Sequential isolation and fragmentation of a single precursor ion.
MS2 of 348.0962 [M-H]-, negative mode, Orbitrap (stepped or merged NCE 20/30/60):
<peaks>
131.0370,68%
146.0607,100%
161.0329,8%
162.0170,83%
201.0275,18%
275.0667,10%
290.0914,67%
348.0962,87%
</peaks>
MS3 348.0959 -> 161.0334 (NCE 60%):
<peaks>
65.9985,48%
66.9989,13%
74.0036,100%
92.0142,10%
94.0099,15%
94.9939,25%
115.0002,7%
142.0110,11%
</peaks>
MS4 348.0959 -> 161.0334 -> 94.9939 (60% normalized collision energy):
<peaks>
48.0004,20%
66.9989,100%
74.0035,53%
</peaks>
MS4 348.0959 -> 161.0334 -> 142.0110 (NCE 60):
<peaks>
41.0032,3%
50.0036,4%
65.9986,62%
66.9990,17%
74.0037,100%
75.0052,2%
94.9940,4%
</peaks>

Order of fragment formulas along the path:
C17H13F3N3O2- -(C11H9NO2)-> C6H4F3N2-
1. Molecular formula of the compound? C17H14F3N3O2
2. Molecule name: EiM08-38345
3. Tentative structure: Cn1ccc2c(OCC(=O)Nc3ccc(C(F)(F)F)nc3)cccc21
